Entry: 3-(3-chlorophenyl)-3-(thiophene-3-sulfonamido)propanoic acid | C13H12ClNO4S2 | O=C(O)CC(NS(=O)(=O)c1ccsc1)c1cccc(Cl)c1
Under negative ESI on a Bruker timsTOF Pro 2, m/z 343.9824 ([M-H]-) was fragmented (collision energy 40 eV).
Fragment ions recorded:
77.965 4
82.996 10
96.999 3
98.007 4
146.958 8
161.969 100
Collision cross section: 170.5
